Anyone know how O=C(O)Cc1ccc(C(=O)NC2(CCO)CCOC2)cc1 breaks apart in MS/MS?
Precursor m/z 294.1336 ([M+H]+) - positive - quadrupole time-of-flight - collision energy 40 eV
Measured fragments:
77.039 5
79.055 8
89.039 4
91.055 12
97.066 3
107.050 2
135.045 10
162.056 2
163.040 100
180.066 6
Ion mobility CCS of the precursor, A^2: 170.8
